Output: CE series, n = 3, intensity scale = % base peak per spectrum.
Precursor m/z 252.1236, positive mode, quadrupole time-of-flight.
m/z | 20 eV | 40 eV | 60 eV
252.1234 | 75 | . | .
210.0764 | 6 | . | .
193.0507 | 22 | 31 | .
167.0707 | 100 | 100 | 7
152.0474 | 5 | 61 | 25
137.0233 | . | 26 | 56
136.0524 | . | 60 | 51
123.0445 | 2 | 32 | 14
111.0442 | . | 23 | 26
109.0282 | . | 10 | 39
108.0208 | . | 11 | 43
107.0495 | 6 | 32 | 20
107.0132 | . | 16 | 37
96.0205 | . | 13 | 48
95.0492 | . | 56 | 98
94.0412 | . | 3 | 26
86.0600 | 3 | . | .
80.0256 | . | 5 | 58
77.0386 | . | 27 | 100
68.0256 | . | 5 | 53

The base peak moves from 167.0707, C9H11O3+, at the lowest energy to 77.0386, C6H5+, at the highest.
Name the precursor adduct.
[M+H]+
Assign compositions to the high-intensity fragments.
193.0507 C10H9O4+; 167.0707 C9H11O3+; 137.0233 C7H5O3+; 136.0524 C8H8O2+; 123.0445 C7H7O2+; 111.0442 C6H7O2+; 109.0282 C6H5O2+; 108.0208 C6H4O2+
So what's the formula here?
C13H17NO4
Can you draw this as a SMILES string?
COc1cc(C(=O)NC(C)C)cc2c1OCCO2
